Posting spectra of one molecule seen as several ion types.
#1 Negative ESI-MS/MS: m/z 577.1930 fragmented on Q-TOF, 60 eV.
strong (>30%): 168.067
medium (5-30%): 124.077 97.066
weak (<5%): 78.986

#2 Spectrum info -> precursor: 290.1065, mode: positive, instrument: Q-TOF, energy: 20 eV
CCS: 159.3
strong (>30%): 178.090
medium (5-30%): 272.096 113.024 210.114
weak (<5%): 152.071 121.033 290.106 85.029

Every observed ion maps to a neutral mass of 289.1001 from 577.1930 as [2M-H]-; 289.0992 from 290.1065 as [M+H]+.
- Best-fit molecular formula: C12H19NO5S
- Assign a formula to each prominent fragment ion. from the [M+H]+ precursor, 272.096 C12H18NO4S+; 210.114 C11H16NO3+; 178.090 C7H16NO2S+; 152.071 C8H10NO2+; 113.024 C5H5O3+
- Annotation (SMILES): CC(CS(C)(=O)=O)N(C(=O)C1CC1C(=O)O)C1CC1
